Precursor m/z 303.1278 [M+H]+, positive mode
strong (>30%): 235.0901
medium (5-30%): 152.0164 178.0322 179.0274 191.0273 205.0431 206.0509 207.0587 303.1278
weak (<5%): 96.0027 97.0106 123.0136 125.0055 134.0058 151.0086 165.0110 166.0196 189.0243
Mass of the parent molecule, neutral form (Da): 302.1201. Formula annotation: C15H18N4OS. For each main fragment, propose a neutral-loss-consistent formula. 235.0901 C12H15N2OS+; 207.0587 C10H11N2OS+; 206.0509 C10H10N2OS+; 191.0273 C9H7N2OS+; 179.0274 C8H7N2OS+. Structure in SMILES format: CCOc1cccc2sc(NCCCn3ccnc3)nc12. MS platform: Orbitrap ID-X, MSn scans merged into one pseudo-MS2. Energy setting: merged NCE 15/20/30/40/60.
